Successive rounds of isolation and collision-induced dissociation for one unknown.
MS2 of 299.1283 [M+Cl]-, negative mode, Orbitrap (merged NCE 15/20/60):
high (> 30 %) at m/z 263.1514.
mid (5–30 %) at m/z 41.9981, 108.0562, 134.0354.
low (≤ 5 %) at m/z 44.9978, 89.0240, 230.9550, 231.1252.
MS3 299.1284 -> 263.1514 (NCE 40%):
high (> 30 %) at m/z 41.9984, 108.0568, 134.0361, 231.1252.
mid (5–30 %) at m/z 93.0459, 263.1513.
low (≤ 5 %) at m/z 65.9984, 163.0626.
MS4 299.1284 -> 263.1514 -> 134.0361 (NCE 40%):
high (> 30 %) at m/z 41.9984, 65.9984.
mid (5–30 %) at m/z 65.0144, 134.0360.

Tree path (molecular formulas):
C13H20ClN4O2- -(ClH)-> C13H19N4O2- -(C7H15NO)-> C6H4N3O-
1. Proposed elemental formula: C13H20N4O2
2. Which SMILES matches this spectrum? COC1(C)CCCN(C(=O)Nc2ccnnc2C)C1
